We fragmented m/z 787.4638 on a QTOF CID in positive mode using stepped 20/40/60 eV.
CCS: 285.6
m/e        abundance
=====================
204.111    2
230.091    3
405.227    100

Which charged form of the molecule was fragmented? [2M+Na]+
Monoisotopic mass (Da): 382.2369
Formula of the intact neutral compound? C22H30N4O2
Ion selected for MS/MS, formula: C44H60N8NaO4+
Fragment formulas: 405.227 C22H30N4NaO2+
Candidate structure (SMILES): CCc1n[nH]c(=O)c(CNC(=O)NC2c3ccccc3CCCC2C)c1CC
